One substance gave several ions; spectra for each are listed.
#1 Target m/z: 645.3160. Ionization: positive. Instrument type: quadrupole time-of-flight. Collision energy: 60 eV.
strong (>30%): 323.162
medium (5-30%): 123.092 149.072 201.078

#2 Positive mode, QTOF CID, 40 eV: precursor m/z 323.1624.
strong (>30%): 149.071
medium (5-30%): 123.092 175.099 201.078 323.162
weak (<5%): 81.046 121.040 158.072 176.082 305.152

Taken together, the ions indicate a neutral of 322.1544 from 645.3160 as [2M+H]+; 322.1551 from 323.1624 as [M+H]+.
{"formula": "C17H18N6O", "fragments": "from the [2M+H]+ precursor, 323.162 C17H19N6O+; 201.078 C10H9N4O+; 149.072 C8H9N2O+; 123.092 C7H11N2+", "smiles": "Cn1cnnc1-c1cccc(NC(=O)c2cnn3c2CCCC3)c1"}
